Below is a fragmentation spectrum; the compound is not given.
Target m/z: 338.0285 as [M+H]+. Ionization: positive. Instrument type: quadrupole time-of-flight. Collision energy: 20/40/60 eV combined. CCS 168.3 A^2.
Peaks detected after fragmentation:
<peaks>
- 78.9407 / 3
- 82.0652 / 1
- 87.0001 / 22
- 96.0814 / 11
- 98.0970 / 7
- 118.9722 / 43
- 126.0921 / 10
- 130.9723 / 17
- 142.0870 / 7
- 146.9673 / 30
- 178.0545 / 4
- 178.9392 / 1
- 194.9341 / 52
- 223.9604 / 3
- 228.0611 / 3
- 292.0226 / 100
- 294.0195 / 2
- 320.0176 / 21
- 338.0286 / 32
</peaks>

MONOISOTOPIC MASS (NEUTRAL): 337.0209
Annotated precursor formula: C12H17ClNO4S2+
What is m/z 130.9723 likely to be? C5H4ClS+
Which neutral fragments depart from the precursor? H2O (water) to 320.0176, CH2O2 (formic acid (or H2O + CO)) to 292.0226
Formula: C12H16ClNO4S2
Can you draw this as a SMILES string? Cc1cc(S(=O)(=O)N2CCC(C(=O)O)C(C)C2)sc1Cl
